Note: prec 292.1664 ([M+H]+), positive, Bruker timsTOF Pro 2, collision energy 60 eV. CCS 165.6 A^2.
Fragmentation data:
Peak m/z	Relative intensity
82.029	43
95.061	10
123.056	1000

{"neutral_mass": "291.1583", "formula": "C15H21N3O3", "rdbe": "7", "groups": "carboxylic acid, amide, pyrrolidine, pyrazole", "smiles": "Cc1nn(C)cc1C(=O)N1C(C(=O)O)CC2CCCCC21"}
